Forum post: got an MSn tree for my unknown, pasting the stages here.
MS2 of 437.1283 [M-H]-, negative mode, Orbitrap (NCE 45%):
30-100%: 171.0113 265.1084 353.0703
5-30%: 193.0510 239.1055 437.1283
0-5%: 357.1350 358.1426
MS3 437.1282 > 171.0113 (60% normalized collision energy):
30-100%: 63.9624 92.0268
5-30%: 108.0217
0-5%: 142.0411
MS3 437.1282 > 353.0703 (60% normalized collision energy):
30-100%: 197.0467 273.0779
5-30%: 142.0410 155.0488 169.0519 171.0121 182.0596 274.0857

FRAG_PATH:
C22H21N4O4S- -(C15H14N4O)-> C7H7O3S-
C22H21N4O4S- -(C5H8O)-> C17H13N4O3S-
Q: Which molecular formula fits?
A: C22H22N4O4S
Q: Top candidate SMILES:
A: C1(Cn2c(N)c(S(=O)(=O)c3ccc(OC)cc3)c3nc4ccccc4nc32)CCCO1
